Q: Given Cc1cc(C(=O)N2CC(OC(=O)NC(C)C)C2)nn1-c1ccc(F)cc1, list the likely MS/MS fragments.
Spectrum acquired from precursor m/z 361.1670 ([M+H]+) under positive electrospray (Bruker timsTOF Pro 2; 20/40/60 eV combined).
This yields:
            mz  rel. int. [%]     Annotation
      134.0398             10
      148.0558              5
      160.0432             18       C9H5FN2+
      174.0596              3      C10H7FN2+
      202.0789              4      C11H9FN3+
      203.0616            100     C11H8FN2O+
      220.0892              2    C11H11FN3O+
      232.0887              2    C12H11FN3O+
      258.1043              7    C14H13FN3O+
      276.1150              5   C14H15FN3O2+
      361.1671             15   C18H22FN4O3+
